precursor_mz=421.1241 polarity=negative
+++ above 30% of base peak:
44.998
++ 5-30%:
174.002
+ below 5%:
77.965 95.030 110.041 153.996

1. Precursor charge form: [M+HCOO]-
2. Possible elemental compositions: C19H21FN2O3S (+0.5 ppm), C27H17FO (-1.2 ppm), C12H25ClN2O9 (+2.8 ppm), C14H21F5N2O2S (+4.0 ppm); 65 CHNOPSFCl formulas within 5 ppm
3. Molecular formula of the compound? C19H21FN2O3S
4. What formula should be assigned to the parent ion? C20H22FN2O5S-
5. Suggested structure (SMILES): O=C(NCc1ccccc1)C1CCN(S(=O)(=O)c2ccccc2F)CC1
6. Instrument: Orbitrap ID-X
7. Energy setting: 60% (normalized)
